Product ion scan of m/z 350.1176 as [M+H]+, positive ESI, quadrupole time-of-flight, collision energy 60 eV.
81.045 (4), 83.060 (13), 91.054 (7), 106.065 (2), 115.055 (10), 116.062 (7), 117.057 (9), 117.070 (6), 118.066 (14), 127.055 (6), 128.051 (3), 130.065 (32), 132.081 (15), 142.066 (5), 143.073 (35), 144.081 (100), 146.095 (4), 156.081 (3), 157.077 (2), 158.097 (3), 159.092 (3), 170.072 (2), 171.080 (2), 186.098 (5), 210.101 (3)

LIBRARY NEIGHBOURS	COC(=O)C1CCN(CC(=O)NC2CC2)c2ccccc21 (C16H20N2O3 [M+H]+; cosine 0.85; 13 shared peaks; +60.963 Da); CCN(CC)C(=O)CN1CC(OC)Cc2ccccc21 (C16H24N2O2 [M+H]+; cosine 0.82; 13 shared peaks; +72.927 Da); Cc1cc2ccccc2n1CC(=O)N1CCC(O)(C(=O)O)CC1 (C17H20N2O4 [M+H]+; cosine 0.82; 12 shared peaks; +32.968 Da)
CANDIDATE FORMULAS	C16H25ClFNS2 (+0.6 ppm), C16H19N3O4S (+2.0 ppm), C11H26Cl2N3O3P (+4.1 ppm), C15H22Cl2FN3O (-5.9 ppm); 86 CHNOPSFCl formulas within 10 ppm
FORMULA	C16H19N3O4S
FRAGMENTS	144.081 C10H10N+; 143.073 C10H9N+; 132.081 C9H10N+; 130.065 C9H8N+; 118.066 C8H8N+; 117.057 C8H7N+; 115.055 C9H7+; 83.060 C4H7N2+
DIAGNOSTIC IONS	91.054 = benzyl/tropylium
RDBE	9
SMILES	Cn1nccc1S(=O)(=O)N1CC(CCC(=O)O)Cc2ccccc21
